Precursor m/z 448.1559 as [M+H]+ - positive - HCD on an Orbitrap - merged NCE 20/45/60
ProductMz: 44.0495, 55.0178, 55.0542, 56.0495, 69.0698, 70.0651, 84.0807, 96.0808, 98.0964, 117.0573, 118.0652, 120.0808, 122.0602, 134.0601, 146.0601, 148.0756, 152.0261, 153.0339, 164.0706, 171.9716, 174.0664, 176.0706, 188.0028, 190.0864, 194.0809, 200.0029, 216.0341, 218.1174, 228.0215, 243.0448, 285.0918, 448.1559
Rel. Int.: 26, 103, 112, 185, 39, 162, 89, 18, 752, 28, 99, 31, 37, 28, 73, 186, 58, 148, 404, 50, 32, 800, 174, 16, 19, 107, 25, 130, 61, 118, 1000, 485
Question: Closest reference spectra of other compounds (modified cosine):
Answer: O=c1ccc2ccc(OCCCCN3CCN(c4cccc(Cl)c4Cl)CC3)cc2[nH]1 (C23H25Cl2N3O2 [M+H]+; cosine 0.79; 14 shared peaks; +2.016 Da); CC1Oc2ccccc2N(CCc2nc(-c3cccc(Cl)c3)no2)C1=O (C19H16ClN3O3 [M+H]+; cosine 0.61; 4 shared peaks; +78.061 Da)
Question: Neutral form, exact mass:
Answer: 447.1480
Question: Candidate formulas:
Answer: C19H22FN7O3S (-0.6 ppm), C23H27Cl2N3O2 (+1.3 ppm), C16H24Cl2FN9O (+4.8 ppm); 106 CHNOPSFCl formulas within 5 ppm
Question: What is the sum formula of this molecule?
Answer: C23H27Cl2N3O2
Question: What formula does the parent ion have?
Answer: C23H28Cl2N3O2+
Question: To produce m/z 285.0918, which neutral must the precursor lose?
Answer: C9H9NO2
Question: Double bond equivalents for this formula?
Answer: 11
Question: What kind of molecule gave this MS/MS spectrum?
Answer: Diazinanes / Piperazines
Question: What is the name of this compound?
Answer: Aripiprazole
Question: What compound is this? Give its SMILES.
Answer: O=C1CCc2ccc(OCCCCN3CCN(c4cccc(Cl)c4Cl)CC3)cc2N1
